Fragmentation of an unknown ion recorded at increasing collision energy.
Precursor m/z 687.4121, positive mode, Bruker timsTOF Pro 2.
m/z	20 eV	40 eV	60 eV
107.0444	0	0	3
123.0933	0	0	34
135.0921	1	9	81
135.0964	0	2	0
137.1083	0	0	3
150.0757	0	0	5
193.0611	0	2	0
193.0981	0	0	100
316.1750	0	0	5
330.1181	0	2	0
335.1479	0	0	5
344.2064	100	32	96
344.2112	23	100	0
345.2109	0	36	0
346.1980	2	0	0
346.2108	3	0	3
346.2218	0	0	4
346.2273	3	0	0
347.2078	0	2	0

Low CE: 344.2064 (C18H26N5O2+) most intense. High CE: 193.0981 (C10H13N2O2+) most intense.
- Anyone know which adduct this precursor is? [2M+H]+
- Dominant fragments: 344.2064 C18H26N5O2+, 193.0981 C10H13N2O2+, 135.0921 C8H11N2+, 123.0933 C7H11N2+
- Molecular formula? C18H25N5O2
- Predicted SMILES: CCn1cnc2c1CCN(C(=O)c1nn(C)c3c1CC(C)OC3C)C2
